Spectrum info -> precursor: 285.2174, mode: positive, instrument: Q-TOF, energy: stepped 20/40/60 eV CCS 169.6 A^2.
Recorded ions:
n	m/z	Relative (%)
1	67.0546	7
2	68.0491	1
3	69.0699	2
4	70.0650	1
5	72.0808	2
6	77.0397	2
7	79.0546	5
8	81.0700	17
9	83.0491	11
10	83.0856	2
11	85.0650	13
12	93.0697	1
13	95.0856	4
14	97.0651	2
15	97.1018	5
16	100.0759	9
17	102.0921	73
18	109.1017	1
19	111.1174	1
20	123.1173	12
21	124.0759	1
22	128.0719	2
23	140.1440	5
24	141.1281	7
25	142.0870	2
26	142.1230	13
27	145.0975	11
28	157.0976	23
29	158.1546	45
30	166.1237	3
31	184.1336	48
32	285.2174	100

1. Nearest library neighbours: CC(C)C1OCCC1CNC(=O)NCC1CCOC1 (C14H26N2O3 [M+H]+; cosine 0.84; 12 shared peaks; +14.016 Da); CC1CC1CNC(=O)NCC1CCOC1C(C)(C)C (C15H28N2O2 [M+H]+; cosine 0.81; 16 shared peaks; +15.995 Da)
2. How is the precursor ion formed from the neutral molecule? [M+H]+
3. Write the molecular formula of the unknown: C15H28N2O3
4. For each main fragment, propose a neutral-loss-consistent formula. 184.1336 C10H18NO2+; 158.1546 C9H20NO+; 102.0921 C5H12NO+
5. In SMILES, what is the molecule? CC(C)(C)C1OCCC1CNC(=O)NCC1CCOC1
6. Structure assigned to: 3-{[(2S,3R)-2-tert-butyloxolan-3-yl]methyl}-1-[(oxolan-3-yl)methyl]urea
